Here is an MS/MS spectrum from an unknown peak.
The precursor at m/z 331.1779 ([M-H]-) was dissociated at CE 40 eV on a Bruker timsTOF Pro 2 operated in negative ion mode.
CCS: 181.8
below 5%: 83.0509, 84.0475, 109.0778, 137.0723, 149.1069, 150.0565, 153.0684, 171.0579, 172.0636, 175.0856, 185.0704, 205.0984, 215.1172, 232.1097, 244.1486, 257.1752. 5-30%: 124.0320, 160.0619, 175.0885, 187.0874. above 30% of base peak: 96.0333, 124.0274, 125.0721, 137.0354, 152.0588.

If [M-H]- is correct, the neutral compound is 331.1779 + 1.0073 = 332.1852 Da.
Of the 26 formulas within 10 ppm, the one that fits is C17H24N4O3 (+1.0 ppm, RDBE 8).
Main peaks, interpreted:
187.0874 C11H11N2O-, loss of C6H12N2O2
175.0885 C10H11N2O-, loss of C7H12N2O2
172.0636 C10H8N2O-, loss of C7H15N2O2
152.0588 C7H8N2O2-, loss of C10H15N2O
149.1069 C9H13N2-, loss of C8H10N2O3
137.0354 C6H5N2O2-, loss of C11H18N2O
125.0721 C6H9N2O-, loss of C11H14N2O2
124.0274 C5H4N2O2-, loss of C12H19N2O
96.0333 C4H4N2O-, loss of C13H19N2O2
Product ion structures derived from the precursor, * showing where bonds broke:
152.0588 *C(=O)Nc1c(C)noc1CC
125.0721 *Nc1c(C)noc1CC
124.0274 *C(=O)Nc1c(C)noc1*
96.0333 *Nc1c(C)noc1*
Annotated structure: (2S,3S)-N-(5-ethyl-3-methyl-1,2-oxazol-4-yl)-2-(1,3,5-trimethyl-1H-pyrazol-4-yl)oxolane-3-carboxamide (C17H24N4O3), CCc1onc(C)c1NC(=O)C1CCOC1c1c(C)nn(C)c1C
